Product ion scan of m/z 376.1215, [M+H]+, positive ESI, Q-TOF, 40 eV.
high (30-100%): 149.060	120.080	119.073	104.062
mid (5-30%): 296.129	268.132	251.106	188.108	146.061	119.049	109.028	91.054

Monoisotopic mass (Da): 375.1140. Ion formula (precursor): C19H22NO5S+. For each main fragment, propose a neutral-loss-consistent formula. 296.129 C18H18NO3+; 268.132 C17H18NO2+; 251.106 C17H15O2+; 149.060 C9H9O2+; 120.080 C8H10N+; 119.073 C8H9N+; 119.049 C8H7O+; 104.062 C8H8+. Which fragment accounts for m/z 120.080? C8H10N+. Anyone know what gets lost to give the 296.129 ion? CH4O2S. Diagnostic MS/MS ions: 91.054 = benzyl/tropylium. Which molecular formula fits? C19H21NO5S. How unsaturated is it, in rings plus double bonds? 10. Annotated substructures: amide; sulfone; benzene ring. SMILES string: CC1Oc2ccccc2OC1C(=O)NCc1ccc(CS(C)(=O)=O)cc1.
